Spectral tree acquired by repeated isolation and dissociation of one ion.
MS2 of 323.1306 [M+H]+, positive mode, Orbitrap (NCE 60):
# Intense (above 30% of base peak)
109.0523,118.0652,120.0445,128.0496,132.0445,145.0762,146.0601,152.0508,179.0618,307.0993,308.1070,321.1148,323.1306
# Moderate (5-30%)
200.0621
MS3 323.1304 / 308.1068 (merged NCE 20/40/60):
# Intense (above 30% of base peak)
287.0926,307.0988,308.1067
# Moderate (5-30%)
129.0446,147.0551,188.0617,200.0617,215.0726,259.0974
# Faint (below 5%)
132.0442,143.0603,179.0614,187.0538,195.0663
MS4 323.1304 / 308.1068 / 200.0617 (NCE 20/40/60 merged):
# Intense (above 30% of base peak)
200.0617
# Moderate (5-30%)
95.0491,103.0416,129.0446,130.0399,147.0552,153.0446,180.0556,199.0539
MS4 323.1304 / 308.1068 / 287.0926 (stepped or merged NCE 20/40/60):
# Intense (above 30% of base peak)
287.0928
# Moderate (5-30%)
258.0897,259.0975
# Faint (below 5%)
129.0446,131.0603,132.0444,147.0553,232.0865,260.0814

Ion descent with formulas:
C18H16FN4O+, minus CH3 gives C17H13FN4O+, minus C6H6NO gives C11H7FN3+
C18H16FN4O+, minus CH3 gives C17H13FN4O+, minus FH2 gives C17H11N4O+
Question: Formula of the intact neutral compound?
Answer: C18H15FN4O
Question: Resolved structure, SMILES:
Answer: N(c1ccc(O)cc1)c1nc(N2CCc3ccccc32)ncc1F
